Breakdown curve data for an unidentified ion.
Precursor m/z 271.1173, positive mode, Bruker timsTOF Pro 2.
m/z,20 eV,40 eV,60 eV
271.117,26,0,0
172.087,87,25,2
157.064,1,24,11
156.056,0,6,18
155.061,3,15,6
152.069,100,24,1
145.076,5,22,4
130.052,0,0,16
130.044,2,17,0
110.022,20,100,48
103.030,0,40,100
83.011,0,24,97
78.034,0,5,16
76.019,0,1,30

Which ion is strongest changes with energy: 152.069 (C6H9F3N+) at the low end, 103.030 (C6H3N2+) at the high end.
Adduct: [M+H]+
Formula: C12H13F3N4
Smiles: N#Cc1cccnc1NC1CC(NCC(F)(F)F)C1
